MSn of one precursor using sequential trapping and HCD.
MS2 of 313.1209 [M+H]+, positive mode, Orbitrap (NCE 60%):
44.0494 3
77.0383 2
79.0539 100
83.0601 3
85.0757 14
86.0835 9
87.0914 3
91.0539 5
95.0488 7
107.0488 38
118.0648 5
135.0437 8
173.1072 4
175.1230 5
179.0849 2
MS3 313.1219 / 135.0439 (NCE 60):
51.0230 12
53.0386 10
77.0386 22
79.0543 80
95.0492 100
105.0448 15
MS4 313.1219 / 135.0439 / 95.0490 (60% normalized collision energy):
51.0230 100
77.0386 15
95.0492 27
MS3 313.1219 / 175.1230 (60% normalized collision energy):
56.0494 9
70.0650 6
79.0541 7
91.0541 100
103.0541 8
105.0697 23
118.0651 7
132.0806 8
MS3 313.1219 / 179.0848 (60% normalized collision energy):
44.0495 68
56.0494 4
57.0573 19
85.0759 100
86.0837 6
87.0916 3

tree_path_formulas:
C14H21N2O4S+, minus C6H14N2O2S gives C8H7O2+, minus C2O gives C6H7O+
C14H21N2O4S+, minus C3H6O4S gives C11H15N2+
C14H21N2O4S+, minus C8H6O2 gives C6H15N2O2S+
{"formula": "C14H20N2O4S", "smiles": "CCS(=O)(=O)N1CCN(C(C(=O)O)c2ccccc2)CC1"}
